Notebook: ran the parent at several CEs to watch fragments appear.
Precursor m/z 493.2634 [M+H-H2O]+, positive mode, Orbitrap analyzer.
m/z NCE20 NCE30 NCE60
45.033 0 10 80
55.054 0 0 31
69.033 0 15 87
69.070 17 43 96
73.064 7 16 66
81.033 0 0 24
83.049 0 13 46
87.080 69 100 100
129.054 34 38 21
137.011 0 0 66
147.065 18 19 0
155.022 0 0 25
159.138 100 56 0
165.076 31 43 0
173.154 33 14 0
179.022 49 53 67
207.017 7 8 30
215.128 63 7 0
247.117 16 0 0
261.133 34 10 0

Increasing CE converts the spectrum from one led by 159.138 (C9H19O2+) to one led by 87.080 (C5H11O+).
{"fragments": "261.133 C12H21O6+; 247.117 C11H19O6+; 215.128 C11H19O4+; 173.154 C10H21O2+; 165.076 C6H13O5+; 159.138 C9H19O2+; 147.065 C6H11O4+; 129.054 C6H9O3+", "formula": "C23H42O12", "class": "Depsipeptides", "smiles": "CCC(C)C(O)C(=O)OC(C(=O)OC(C(=O)OCC(O)C(O)C(O)C(O)CO)C(C)CC)C(C)C"}
